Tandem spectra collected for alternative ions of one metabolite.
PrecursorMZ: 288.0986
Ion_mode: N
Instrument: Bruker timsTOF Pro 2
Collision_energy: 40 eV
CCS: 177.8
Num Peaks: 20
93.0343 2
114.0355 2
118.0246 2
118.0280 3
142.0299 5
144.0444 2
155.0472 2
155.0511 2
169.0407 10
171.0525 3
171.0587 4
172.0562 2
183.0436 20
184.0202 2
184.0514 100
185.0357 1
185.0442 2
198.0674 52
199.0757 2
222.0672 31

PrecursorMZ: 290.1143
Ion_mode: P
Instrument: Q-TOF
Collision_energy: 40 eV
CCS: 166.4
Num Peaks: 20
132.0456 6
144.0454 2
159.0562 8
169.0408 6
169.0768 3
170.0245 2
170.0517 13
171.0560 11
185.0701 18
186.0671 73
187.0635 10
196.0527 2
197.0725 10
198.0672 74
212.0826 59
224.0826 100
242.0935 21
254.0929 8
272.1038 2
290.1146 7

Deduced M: 289.1059 from 288.0986 as [M-H]-; 289.1070 from 290.1143 as [M+H]+.
{"formula": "C14H15N3O4", "fragments": "from the [M-H]- precursor, 222.0672 C13H8N3O-, 198.0674 C11H8N3O-, 184.0514 C10H6N3O-, 169.0407 C10H5N2O-", "smiles": "OCC(O)(CO)CNc1ncnc2c1oc1ccccc12"}
